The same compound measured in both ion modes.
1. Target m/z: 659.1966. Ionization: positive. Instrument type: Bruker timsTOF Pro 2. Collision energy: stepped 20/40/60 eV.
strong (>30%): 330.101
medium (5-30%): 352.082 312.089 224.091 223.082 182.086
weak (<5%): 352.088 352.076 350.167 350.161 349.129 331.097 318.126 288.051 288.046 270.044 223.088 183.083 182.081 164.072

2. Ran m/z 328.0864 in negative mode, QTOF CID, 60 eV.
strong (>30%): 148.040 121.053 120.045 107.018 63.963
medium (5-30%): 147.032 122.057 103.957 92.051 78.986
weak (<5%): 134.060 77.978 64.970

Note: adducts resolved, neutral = 329.0947 from 659.1966 as [2M+H]+, 329.0937 from 328.0864 as [M-H]-.
FORMULA	C14H19NO6S
FRAGMENTS	from the [M-H]- precursor, 148.040 C8H6NO2-; 120.045 C7H6NO-; 107.018 C3H7O2S-; 78.986 CH3O2S-; 63.963 O2S-
SMILES	Cc1cc(OCC(=O)O)ccc1NC(=O)CS(=O)(=O)C(C)C
